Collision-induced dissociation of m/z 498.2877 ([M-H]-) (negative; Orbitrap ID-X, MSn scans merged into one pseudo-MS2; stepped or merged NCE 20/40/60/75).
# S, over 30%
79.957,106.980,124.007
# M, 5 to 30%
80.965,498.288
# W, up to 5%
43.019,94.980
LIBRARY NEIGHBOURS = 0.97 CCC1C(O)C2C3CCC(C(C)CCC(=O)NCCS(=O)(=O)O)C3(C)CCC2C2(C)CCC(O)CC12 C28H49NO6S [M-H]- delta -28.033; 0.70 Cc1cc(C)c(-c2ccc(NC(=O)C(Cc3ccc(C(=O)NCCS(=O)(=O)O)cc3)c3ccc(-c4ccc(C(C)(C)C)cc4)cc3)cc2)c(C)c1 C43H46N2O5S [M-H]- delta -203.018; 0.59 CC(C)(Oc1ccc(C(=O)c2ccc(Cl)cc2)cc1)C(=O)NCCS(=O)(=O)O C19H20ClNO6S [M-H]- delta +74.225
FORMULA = C26H45NO6S
DIAGNOSTIC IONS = 124.007 = taurine, 79.957 = SO3 radical anion
CLASS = Bile acids, alcohols and derivatives
SMILES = S(=O)(=O)(O)CCNC(=O)CCC(C)C1CCC2C3C(O)CC4CC(O)CCC4(C)C3CCC12C
